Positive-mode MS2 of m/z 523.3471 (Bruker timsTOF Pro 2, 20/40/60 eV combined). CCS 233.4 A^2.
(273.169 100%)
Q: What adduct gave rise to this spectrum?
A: [2M+Na]+
Q: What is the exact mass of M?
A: 250.1794
Q: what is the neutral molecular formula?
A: C13H22N4O
Q: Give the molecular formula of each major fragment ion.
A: 273.169 C13H22N4NaO+
